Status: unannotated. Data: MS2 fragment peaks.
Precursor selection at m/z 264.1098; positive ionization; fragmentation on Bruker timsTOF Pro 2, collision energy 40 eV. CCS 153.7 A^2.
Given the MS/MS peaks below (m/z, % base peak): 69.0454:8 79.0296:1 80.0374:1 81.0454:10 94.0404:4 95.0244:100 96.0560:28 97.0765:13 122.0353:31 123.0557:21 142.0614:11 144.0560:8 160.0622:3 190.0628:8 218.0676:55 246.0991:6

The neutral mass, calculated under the [M+H]+ assumption, is 264.1098 - 1.0073 = 263.1025 Da.
My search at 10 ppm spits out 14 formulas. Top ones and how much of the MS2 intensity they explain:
C8H14FN5O4 -1.7 ppm, 86%
C11H13N5O3 +2.6 ppm, 100%
C9H15F2N5S +3.4 ppm, 85%
C9H18N3O4P -3.7 ppm, 87%
C11H16ClF2N3 +9.3 ppm, 79%
Best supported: C11H13N5O3, mass error +2.6 ppm, RDBE 8.
The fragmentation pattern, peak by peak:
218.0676 C9H8N5O2+, loss of C2H6O
123.0557 C6H7N2O+, loss of C5H7N3O2
122.0353 C5H4N3O+, loss of C6H10N2O2
96.0560 C4H6N3+, loss of C7H8N2O3
95.0244 C4H3N2O+, loss of C7H11N3O2
Annotation: CCn1nccc1C(=O)Nc1ccn(CC(=O)O)n1, C11H13N5O3
